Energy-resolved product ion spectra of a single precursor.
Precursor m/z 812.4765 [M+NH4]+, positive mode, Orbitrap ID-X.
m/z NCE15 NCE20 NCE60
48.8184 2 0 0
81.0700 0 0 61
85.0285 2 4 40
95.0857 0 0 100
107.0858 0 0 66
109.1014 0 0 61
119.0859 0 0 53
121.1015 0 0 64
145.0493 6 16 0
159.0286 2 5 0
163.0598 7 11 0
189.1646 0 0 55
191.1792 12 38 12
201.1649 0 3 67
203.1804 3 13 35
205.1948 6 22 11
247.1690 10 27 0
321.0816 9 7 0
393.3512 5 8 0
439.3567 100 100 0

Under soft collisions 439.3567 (C30H47O2+) leads; under hard collisions 95.0857 (C7H11+) leads.
Fragments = 439.3567 C30H47O2+, 247.1690 C16H23O2+, 205.1948 C15H25+, 203.1804 C15H23+, 201.1649 C15H21+, 191.1792 C14H23+, 189.1646 C14H21+, 163.0598 C6H11O5+
Formula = C42H66O14
Class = Lipids and lipid-like molecules / Prenol lipids
Np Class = Terpenoids > Triterpenoids
Smiles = O=C(O)C1OC(OC2CCC3(C)C(CCC4(C)C3CC=C3C5CC(C)(C)CCC5(C(=O)O)CCC34C)C2(C)C)C(OC2OC(CO)C(O)C(O)C2O)C(O)C1O
Name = Zingibroside R1
Reported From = Hedera taurica, Panax japonicus
